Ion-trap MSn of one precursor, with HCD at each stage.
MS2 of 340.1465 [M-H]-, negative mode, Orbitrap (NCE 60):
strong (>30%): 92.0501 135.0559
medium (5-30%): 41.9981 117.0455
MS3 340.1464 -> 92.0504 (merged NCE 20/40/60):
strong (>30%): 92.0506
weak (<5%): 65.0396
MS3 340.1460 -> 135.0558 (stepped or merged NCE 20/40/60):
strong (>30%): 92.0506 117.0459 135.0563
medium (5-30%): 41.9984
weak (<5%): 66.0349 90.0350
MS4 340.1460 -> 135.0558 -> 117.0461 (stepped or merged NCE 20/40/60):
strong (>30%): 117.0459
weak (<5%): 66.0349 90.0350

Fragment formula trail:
C19H19FN3O2- -(C13H13FN2O2)-> C6H6N-
C19H19FN3O2- -(C12H12FNO)-> C7H7N2O- -(H2O)-> C7H5N2-
- what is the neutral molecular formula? C19H20FN3O2
- Report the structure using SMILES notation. NC(=O)c1ccc(NC(=O)N2CCCC2Cc2ccc(F)cc2)cc1
